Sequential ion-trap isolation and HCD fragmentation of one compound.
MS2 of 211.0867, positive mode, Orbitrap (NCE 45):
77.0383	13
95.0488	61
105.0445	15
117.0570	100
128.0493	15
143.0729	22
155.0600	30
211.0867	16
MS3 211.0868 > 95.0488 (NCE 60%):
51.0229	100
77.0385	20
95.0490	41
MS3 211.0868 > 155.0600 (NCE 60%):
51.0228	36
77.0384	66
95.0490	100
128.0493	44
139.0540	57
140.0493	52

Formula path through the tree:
C13H11N2O+ -(C3H4O)-> C10H7N2+
Ionized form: [M+H-H2O]+
Q: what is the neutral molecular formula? C13H12N2O2
Can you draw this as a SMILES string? O=C(O)c1nn(-c2ccccc2)c2c1CCC2
